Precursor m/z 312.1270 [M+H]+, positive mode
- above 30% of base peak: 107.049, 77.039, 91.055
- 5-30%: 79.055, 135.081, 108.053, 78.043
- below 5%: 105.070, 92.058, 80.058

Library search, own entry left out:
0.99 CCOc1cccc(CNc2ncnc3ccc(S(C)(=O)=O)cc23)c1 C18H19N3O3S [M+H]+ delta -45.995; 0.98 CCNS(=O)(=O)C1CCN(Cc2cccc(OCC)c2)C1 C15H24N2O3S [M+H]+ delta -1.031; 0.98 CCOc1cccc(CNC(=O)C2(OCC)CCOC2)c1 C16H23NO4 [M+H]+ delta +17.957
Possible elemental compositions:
C15H21NO4S (+1.9 ppm), C10H19ClF5N3 (+3.1 ppm), C8H16ClF2N9 (+3.9 ppm), C12H19F2NO6 (+5.4 ppm); 35 CHNOPSFCl formulas within 10 ppm
Elemental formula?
C15H21NO4S
Key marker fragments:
91.055 = benzyl/tropylium, 77.039 = phenyl
Tentative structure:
CCOc1cccc(CNC(=O)C2CCCCS2(=O)=O)c1
Which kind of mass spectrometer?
Bruker timsTOF Pro 2
Energy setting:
60 eV
Collision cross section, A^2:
174.4
